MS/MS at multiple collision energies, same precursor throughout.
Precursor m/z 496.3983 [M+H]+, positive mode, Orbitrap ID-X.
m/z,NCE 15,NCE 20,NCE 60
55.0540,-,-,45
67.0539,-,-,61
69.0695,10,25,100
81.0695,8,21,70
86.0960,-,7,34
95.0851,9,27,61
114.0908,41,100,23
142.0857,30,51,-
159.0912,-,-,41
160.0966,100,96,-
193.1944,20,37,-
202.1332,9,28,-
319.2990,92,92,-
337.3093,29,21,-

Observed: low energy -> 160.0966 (C7H14NO3+) base peak; high energy -> 69.0695 (C5H9+) base peak.
FRAGMENTS	337.3093 C22H41O2+, 319.2990 C22H39O+, 193.1944 C14H25+, 160.0966 C7H14NO3+, 142.0857 C7H12NO2+, 114.0908 C6H12NO+, 95.0851 C7H11+, 86.0960 C5H12N+
FORMULA	C29H53NO5
CLASS	Organic acids and derivatives > Carboxylic acids and derivatives > Amino acids, peptides, and analogues
SMILES	CCCCCCCCCCCC(CC1OC(=O)C1CCCCCC)OC(=O)C(CC(C)C)NC=O
NAME	orlistat
